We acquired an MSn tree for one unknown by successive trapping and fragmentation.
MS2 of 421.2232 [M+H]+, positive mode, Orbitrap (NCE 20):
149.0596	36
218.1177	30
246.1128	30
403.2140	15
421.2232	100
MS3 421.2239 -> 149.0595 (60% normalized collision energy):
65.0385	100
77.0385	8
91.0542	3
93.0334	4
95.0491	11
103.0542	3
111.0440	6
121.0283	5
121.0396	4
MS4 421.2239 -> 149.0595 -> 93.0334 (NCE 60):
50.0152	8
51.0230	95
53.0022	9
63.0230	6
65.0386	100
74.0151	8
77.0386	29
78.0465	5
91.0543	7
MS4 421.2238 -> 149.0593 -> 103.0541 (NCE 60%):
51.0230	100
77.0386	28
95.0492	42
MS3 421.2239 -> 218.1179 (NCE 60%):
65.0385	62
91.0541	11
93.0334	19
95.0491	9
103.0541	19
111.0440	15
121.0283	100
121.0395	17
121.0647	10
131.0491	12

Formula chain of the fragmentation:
C24H29N4O3+ -(C15H20N4O)-> C9H9O2+ -(C3H4O)-> C6H5O+
C24H29N4O3+ -(C15H20N4O)-> C9H9O2+ -(CH2O2)-> C8H7+
C24H29N4O3+ -(C11H13N3O)-> C13H16NO2+
Formula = C24H28N4O3
Smiles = CCOc1ccccc1C(=O)N1CCCC1C(=O)NCc1nc2ccccc2n1CC
